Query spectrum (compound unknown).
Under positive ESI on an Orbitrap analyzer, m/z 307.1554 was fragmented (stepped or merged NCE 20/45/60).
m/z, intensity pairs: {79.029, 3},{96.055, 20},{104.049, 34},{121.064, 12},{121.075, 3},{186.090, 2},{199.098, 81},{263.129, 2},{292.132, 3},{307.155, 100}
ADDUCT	[M+H]+
FORMULA	C18H18N4O
SMILES	COc1ccc(Cc2c(N)nc(-c3ccccc3)nc2N)cc1
